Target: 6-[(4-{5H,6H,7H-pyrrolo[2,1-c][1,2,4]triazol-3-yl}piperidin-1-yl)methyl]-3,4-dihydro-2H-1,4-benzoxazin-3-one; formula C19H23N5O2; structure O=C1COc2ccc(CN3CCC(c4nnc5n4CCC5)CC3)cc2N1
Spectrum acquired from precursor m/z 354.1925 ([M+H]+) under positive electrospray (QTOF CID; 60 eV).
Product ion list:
77.0395:9 79.0553:7 106.0656:16 107.0501:2 110.0717:4 132.0451:26 134.0607:100 162.0556:76 193.1456:2
CCS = 187.2
